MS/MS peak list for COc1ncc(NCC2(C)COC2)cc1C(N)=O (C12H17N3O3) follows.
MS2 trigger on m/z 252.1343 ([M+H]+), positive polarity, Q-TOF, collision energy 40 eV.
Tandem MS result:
163.0507 100 C8H7N2O2+
149.0349 73 C7H5N2O2+
180.0771 64 C8H10N3O2+
121.0396 60 C6H5N2O+
105.0448 57 C6H5N2+
107.0605 53 C6H7N2+
120.0320 43 C6H4N2O+
166.0615 36 C7H8N3O2+
135.0550 34 C7H7N2O+
177.1024 33 C10H13N2O+
147.0914 28 C9H11N2+
133.0765 21 C8H9N2+
